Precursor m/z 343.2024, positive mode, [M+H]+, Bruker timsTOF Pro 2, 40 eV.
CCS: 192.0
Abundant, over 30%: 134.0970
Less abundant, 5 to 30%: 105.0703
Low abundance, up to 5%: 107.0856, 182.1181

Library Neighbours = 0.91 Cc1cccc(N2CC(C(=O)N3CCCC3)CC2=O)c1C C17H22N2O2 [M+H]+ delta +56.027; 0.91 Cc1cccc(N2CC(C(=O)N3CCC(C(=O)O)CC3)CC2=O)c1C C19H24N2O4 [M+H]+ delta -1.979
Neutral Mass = 342.1943
Candidate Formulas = C17H27FN2O4 (-1.1 ppm), C11H28FN6O3P (+2.0 ppm), C20H26N2O3 (+2.3 ppm), C11H31N6O2PS (-4.6 ppm), C25H26O (-9.5 ppm); 39 CHNOPSFCl formulas within 10 ppm
Formula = C20H26N2O3
Fragments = 134.0970 C9H12N+, 105.0703 C8H9+
Rdbe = 9
Name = N-(3,4-diethoxyphenyl)-2-[(2,5-dimethylphenyl)amino]acetamide
Smiles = CCOc1ccc(NC(=O)CNc2cc(C)ccc2C)cc1OCC
